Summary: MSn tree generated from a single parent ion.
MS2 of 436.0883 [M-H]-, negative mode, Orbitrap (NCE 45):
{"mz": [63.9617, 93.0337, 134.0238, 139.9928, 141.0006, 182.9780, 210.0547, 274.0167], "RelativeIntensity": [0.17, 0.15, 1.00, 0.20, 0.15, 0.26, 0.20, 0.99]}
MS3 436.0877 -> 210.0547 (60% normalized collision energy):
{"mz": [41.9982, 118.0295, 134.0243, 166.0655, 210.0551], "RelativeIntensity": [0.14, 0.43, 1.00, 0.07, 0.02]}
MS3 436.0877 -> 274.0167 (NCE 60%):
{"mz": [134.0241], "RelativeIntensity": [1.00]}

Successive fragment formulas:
C20H22NO6S2- -(C7H14O4S2)-> C13H8NO2-
C20H22NO6S2- -(C7H14O2S)-> C13H8NO4S-
formula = C20H23NO6S2
smiles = CC(C)Oc1ccccc1NC(=O)c1ccc(S(=O)(=O)C2CCS(=O)(=O)C2)cc1
